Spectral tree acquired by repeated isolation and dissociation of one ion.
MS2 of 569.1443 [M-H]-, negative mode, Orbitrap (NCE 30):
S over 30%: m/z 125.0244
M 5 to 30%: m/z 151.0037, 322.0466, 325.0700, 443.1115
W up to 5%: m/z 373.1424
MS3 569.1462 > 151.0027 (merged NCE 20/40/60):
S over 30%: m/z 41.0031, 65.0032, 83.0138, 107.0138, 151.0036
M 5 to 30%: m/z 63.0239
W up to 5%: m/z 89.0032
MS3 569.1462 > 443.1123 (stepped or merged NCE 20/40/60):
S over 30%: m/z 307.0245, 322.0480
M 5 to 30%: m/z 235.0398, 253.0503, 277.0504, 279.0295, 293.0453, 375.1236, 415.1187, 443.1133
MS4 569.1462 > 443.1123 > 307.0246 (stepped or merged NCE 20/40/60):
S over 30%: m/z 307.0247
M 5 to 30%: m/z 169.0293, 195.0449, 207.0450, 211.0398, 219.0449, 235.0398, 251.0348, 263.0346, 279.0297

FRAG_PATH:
C32H25O10- -(C25H22O6)-> C7H3O4-
C32H25O10- -(C6H6O3)-> C26H19O7- -(C9H12O)-> C17H7O6-
- Top-ranked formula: C32H26O10
- Biosynthetic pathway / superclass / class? Shikimates and Phenylpropanoids / Flavonoids / Flavanones
- 2D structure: c1(O)cc(O)c2c(c1)OC(c1ccc(OC)cc1)C(C1C(=O)c3c(O)cc(O)cc3OC1c1ccc(OC)cc1)C2=O
- Any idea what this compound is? (-)-CHAMAEJASMENIN B
- Dominant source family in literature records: Thymelaeaceae
